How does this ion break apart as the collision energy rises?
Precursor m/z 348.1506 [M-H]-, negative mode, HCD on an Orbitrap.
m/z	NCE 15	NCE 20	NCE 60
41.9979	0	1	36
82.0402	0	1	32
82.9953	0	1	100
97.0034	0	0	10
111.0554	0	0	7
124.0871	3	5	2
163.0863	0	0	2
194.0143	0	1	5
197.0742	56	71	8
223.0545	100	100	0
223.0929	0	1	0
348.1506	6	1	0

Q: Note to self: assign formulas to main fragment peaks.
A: 223.0545 C10H11N2O2S-; 41.9979 CNO-
Q: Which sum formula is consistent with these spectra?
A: C16H23N5O2S
Q: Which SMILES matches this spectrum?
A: C(NC(=O)C(CC)NC(=O)Nc1ccnn1CCC)c1cccs1
